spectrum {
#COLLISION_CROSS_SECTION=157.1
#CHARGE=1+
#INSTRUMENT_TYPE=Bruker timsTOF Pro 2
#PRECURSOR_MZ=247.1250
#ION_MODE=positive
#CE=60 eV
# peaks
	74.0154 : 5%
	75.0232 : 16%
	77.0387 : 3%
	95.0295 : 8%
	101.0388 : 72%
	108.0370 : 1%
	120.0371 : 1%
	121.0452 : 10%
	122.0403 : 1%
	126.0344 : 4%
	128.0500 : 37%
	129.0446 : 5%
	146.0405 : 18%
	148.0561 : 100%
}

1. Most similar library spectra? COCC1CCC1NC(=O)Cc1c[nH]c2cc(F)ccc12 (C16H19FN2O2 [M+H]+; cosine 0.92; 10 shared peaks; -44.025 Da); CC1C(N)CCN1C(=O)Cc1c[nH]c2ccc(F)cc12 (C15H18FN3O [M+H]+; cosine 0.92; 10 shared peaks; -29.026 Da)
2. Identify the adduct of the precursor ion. [M+H]+
3. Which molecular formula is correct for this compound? C14H15FN2O
4. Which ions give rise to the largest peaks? 148.0561 C9H7FN+, 146.0405 C9H5FN+, 128.0500 C9H6N+, 126.0344 C9H4N+, 101.0388 C8H5+
5. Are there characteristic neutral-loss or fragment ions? 77.0387 = phenyl
6. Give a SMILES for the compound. CC1CN(C(=O)Cc2c[nH]c3cc(F)ccc23)C1
